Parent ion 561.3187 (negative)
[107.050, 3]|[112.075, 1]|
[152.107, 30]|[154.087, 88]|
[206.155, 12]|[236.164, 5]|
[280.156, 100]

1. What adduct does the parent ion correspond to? [2M-H]-
2. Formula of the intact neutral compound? C15H23NO4
3. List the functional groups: carboxylic acid, amide, piperidine
4. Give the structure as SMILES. O=C(O)C1CC12CCN(C(=O)CCC1CCCO1)CC2
5. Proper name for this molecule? 6-[3-(oxolan-2-yl)propanoyl]-6-azaspiro[2.5]octane-1-carboxylic acid
6. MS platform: Bruker timsTOF Pro 2
7. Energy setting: 60 eV
8. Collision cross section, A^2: 236.2
